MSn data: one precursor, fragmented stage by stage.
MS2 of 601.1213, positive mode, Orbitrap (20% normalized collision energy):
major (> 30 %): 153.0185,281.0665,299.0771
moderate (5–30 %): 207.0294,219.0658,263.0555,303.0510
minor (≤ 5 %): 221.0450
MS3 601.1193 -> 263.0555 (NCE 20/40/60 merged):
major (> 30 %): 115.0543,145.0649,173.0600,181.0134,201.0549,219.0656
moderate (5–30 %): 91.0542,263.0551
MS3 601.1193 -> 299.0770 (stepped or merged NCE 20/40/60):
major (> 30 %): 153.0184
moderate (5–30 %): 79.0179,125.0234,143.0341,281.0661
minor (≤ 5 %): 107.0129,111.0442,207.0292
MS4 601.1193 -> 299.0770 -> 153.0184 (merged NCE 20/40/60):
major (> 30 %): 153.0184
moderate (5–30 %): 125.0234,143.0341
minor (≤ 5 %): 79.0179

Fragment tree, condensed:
C28H25O15+ -(C15H14O9)-> C13H11O6+
C28H25O15+ -(C15H10O7)-> C13H15O8+ -(C6H10O4)-> C7H5O4+
Precursor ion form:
[M+H]+
Which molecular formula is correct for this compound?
C28H24O15
Pathway/superclass/class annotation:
Shikimates and Phenylpropanoids; Flavonoids; Flavonols
Proper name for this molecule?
2''-O-Galloylquercitrin
Structure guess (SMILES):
CC1OC(Oc2c(-c3ccc(O)c(O)c3)oc3cc(O)cc(O)c3c2=O)C(OC(=O)c2cc(O)c(O)c(O)c2)C(O)C1O
